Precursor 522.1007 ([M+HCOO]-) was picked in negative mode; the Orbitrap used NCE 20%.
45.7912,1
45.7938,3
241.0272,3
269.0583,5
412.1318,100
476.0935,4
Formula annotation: C21H23N3O6S2. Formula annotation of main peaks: 476.0935 C21H22N3O6S2-, 412.1318 C21H22N3O4S-. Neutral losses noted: CH2O2 (formic acid from the adduct) to 476.0935. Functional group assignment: lactam, sulfonamide, benzene ring, indole. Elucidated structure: CCOc1ccc(N2C(=O)CCS2(=O)=O)cc1S(=O)(=O)NCCc1c[nH]c2ccccc12.
